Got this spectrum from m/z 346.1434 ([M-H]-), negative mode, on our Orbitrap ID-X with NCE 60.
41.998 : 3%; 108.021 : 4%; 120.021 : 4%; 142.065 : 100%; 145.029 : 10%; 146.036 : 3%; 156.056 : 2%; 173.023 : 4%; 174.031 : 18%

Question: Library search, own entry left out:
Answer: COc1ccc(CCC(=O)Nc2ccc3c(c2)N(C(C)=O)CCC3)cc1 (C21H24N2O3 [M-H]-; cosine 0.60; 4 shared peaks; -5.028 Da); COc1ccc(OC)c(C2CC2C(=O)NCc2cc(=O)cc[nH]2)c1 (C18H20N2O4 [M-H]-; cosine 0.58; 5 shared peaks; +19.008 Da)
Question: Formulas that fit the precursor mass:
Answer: C17H30ClNS2 (-0.4 ppm), C18H17N7O (+3.5 ppm), C14H22F5NO3 (-3.8 ppm), C22H21NO3 (-4.2 ppm), C18H25N3S2 (+4.9 ppm); 31 CHNOPSFCl formulas within 5 ppm
Question: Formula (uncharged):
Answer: C22H21NO3
Question: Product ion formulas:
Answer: 174.031 C10H6O3-, 173.023 C10H5O3-, 145.029 C9H5O2-, 142.065 C10H8N-, 120.021 C7H4O2-
Question: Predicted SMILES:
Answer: CCOc1ccc(C(=O)CCC(=O)Nc2cccc3ccccc23)cc1
